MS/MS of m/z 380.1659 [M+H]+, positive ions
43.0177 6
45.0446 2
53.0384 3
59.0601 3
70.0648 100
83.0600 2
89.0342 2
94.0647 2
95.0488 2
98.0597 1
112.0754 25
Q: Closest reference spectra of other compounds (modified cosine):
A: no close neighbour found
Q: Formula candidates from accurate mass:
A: C15H24ClF2N5O2 (-0.1 ppm), C16H22FN7OS (-1.1 ppm), C14H25N3O9 (-1.2 ppm), C17H28Cl2FN3O (-1.9 ppm), C14H28ClF2NO6 (+3.4 ppm); 42 CHNOPSFCl formulas within 5 ppm
Q: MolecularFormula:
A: C14H25N3O9
Q: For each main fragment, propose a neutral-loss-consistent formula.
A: 112.0754 C6H10NO+, 70.0648 C4H8N+, 59.0601 C2H7N2+, 53.0384 C4H5+, 43.0177 C2H3O+
Q: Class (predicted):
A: Organic oxygen compounds > Organooxygen compounds > Carbohydrates and carbohydrate conjugates
Q: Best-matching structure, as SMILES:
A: NC1CC(N=C(N)C(=O)O)C(C)OC1OC1C(O)C(O)C(O)C(O)C1O
Q: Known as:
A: Kasuminl
Q: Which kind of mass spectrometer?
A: Orbitrap ID-X
Q: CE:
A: NCE 60%
